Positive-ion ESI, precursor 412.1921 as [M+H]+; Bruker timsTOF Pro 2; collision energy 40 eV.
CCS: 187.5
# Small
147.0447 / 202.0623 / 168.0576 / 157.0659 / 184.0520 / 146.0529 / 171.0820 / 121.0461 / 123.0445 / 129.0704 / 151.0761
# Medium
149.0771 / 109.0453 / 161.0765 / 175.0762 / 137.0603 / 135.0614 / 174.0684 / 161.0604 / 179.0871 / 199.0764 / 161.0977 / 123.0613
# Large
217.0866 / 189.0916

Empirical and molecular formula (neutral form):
C24H26FNO4
Assigned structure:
COc1ccc2c(c1)C1(CCO2)CC1C(=O)NC1(c2cccc(F)c2)CCOCC1
